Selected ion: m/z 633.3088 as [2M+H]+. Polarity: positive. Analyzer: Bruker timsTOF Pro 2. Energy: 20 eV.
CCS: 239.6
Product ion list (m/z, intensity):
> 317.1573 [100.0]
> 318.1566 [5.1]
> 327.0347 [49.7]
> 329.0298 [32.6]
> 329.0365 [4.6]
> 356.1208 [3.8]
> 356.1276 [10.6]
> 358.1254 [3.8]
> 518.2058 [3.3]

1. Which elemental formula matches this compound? C14H19F3N4O
